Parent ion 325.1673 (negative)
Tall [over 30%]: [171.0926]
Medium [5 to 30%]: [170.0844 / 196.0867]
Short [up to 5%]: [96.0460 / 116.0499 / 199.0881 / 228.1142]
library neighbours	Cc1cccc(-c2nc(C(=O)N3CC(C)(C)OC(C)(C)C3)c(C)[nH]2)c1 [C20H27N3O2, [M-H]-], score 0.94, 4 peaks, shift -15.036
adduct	[M-H]-
neutral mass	326.1743
formula	C18H22N4O2
fragments	196.0867 C12H10N3-, 171.0926 C11H11N2-, 170.0844 C11H10N2-, 96.0460 C5H6NO-
smiles	Cc1cccc(-c2nc(C(=O)N3CC(=O)N(C)C(C)C3)c(C)[nH]2)c1
instrument	Bruker timsTOF Pro 2
collision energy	60 eV
ccs	184.8
